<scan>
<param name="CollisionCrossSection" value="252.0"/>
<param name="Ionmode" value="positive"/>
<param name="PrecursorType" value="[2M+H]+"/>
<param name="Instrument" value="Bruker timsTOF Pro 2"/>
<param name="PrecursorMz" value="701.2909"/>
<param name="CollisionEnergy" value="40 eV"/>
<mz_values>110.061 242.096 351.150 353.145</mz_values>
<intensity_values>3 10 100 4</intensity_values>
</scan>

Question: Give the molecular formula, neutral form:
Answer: C16H22N4O3S
Question: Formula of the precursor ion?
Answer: C32H45N8O6S2+
Question: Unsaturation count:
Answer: 8
Question: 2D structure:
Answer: N1(S(=O)(=O)c2cn(C(C)C)cn2)CCC(Oc2ccc(C)nc2)C1
